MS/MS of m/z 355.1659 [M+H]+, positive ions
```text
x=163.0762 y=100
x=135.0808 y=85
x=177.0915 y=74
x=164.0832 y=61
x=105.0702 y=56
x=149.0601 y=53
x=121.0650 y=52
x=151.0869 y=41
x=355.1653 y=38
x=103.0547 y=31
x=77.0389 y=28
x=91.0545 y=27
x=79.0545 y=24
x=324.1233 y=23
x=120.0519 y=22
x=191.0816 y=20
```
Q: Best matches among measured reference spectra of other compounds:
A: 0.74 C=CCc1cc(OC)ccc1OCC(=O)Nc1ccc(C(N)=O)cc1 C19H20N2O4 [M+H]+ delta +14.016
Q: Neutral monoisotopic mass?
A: 354.1580
Q: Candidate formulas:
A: C20H22N2O4 (+1.9 ppm), C11H21F3N8S (+6.8 ppm), C14H27ClN2O6 (+8.1 ppm), C15H20F2N6O2 (-8.3 ppm), C17H23F5O2 (-9.0 ppm); 65 CHNOPSFCl formulas within 10 ppm
Q: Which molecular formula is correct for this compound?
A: C20H22N2O4
Q: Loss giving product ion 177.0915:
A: C9H10N2O2
Q: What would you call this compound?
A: 3-{2-[4-methoxy-2-(prop-2-en-1-yl)phenoxy]acetamido}-N-methylbenzamide
Q: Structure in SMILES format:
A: C=CCc1cc(OC)ccc1OCC(=O)Nc1cccc(C(=O)NC)c1
Q: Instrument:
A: Bruker timsTOF Pro 2
Q: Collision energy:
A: stepped 20/40/60 eV
Q: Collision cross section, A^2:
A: 193.7
